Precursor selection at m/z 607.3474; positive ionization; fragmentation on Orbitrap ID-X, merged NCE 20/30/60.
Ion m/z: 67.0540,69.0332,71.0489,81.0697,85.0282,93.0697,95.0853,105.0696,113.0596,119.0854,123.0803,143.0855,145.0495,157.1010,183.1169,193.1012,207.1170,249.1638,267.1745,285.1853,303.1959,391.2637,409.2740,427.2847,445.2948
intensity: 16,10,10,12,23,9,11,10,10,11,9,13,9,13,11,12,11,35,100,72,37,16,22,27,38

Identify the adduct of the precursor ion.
[M+H]+
So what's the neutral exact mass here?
606.3404
Which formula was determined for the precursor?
C33H51O10+
Which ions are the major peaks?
445.2948 C27H41O5+, 427.2847 C27H39O4+, 409.2740 C27H37O3+, 303.1959 C19H27O3+, 285.1853 C19H25O2+, 267.1745 C19H23O+, 249.1638 C19H21+, 85.0282 C4H5O2+
Fragment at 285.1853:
C19H25O2+
NEUTRAL_LOSSES:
C6H10O5 (an anhydrohexose) to 445.2948; C6H12O6 (a hexose) to 427.2847
Identify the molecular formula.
C33H50O10
Total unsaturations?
9
Which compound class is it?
Lipids and lipid-like molecules > Steroids and steroid derivatives > Steroidal glycosides
Which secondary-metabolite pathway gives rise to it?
Terpenoids > Steroids
What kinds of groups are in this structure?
alcohol; glycoside; steroid-type tetracycle
What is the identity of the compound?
(1beta,3beta,9xi,11alpha,14xi)-1,3,11-Trihydroxyfurosta-5,20(22),25-trien-27-yl beta-D-glucopyranoside
In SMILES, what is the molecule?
C=C(CCC1=C(C)C2C(CC3C4CC=C5CC(O)CC(O)C5(C)C4C(O)CC32C)O1)COC1OC(CO)C(O)C(O)C1O
